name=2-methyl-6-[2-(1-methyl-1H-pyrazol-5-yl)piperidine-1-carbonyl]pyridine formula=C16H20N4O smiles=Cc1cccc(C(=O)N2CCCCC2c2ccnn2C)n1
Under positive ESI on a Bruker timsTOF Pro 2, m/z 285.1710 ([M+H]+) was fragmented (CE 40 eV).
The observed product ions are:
over 30%: [92.050 [C6H6N+]]
5 to 30%: [95.061 [C5H7N2+], 120.045 [C7H6NO+], 121.076 [C7H9N2+], 133.076 [C8H9N2+], 149.108 [C9H13N2+]]
up to 5%: [65.039 [C5H5+], 80.049 [C5H6N+], 94.066 [C6H8N+], 108.081 [C7H10N+], 134.084 [C8H10N2+], 192.114 [C10H14N3O+]]
